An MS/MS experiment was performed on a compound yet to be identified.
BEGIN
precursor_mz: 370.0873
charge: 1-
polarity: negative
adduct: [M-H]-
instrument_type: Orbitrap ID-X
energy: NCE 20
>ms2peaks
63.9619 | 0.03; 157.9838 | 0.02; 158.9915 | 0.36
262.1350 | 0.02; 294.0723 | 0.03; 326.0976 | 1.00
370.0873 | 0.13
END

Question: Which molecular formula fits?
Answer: C15H18FN3O5S
Question: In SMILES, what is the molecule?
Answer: COCCn1nc(C)c(NS(=O)(=O)c2ccc(C(=O)O)c(F)c2)c1C
